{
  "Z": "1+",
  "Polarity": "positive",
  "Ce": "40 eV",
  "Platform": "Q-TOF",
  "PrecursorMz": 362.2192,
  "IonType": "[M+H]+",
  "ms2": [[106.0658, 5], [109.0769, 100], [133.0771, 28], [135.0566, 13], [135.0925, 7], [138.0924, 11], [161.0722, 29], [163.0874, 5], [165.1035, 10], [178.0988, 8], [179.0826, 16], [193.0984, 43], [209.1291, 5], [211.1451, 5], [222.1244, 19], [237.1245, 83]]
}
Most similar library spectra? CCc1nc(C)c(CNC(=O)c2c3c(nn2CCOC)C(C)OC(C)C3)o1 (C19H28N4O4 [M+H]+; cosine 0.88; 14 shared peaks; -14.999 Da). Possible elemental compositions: C18H27N5O3 (+1.5 ppm), C18H35NO2S2 (+2.8 ppm), C17H32ClN3O3 (-3.6 ppm), C18H27F4N3 (-6.1 ppm), C13H25F2N9O (-8.6 ppm); 25 CHNOPSFCl formulas within 10 ppm. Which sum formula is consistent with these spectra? C18H27N5O3. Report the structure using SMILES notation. COCCn1nc2c(c1C(=O)NCc1[nH]nc(C)c1C)CC(C)OC2C.
